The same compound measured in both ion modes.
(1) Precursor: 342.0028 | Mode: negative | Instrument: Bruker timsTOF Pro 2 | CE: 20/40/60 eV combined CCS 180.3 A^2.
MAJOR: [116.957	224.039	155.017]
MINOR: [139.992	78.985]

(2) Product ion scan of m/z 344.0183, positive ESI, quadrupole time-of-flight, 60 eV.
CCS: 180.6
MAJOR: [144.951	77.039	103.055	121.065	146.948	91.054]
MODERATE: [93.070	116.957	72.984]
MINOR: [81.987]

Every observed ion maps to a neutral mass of 343.0101 from 342.0028 as [M-H]-; 343.0110 from 344.0183 as [M+H]+.
Question: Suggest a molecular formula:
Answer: C14H14ClNO3S2
Question: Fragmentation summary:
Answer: from the [M-H]- precursor, 224.039 C10H10NO3S-; 155.017 C7H7O2S-; 116.957 C4H2ClS-
Question: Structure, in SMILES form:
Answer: CC(NC(=O)c1sccc1Cl)c1ccc(S(C)(=O)=O)cc1
